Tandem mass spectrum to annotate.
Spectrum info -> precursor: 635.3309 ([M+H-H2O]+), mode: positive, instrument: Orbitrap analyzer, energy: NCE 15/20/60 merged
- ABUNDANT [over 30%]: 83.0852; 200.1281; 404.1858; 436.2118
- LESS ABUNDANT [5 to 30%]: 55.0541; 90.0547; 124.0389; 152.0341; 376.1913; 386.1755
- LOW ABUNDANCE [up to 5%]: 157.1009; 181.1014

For [M+H-H2O]+ the neutral molecule weighs 635.3309 + 17.0033 = 652.3342.
288 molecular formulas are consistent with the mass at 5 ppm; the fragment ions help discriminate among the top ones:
C35H51F3N2O2S2 -0.3 ppm, 95%
C25H56Cl2FN8O2PS -0.6 ppm, 91%
C36H48N2O9 -2.7 ppm, 100%
Anyone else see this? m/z 124.0389 fits C6H6NO2+ from C36H48N2O9 but nothing from C35H51F3N2O2S2.
Given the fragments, C36H48N2O9 is the most plausible formula (-2.7 ppm; RDBE 14).
Explained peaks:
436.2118 C26H30NO5+, loss of C10H17NO3
404.1858 C25H26NO4+, loss of C11H21NO4
386.1755 C25H24NO3+, loss of C11H23NO5
200.1281 C10H18NO3+, loss of C26H29NO5
124.0389 C6H6NO2+, loss of C30H41NO6
90.0547 C3H8NO2+, loss of C33H39NO6
83.0852 C6H11+, loss of C30H36N2O8
Structural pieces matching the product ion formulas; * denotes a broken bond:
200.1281 *OC(=O)C(C)NC(=O)C1CCCCC1
90.0547 *NC(C)C(=O)O*
83.0852 *C1CCCCC1
Which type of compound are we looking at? Organic acids and derivatives > Carboxylic acids and derivatives
Here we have Hydroxymycotrienin A, C36H48N2O9, whose SMILES is COC1C=CC=CC=CCC(OC(=O)C(C)NC(=O)C2CCCCC2)C(C)C(O)C(C)=CCCC2=C(O)C(=O)C=C(NC(=O)C1)C2=O.
